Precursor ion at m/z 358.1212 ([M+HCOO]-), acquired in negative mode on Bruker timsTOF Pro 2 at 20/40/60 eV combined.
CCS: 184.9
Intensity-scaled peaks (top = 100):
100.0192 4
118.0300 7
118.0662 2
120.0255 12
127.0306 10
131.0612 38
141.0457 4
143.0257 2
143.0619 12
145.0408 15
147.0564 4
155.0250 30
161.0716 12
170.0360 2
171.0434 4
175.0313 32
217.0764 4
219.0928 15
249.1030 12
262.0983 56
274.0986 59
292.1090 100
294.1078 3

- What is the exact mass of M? 313.1227
- Composition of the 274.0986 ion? C17H12N3O-
- Neutral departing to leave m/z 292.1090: CH3FO2
- Give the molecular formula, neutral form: C17H16FN3O2
- How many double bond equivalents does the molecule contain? 11
- Notes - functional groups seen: alcohol; nitrile; urea; benzene ring; aryl fluoride
- Structure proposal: N#Cc1ccc(F)c(CNC(=O)NC(CO)c2ccccc2)c1
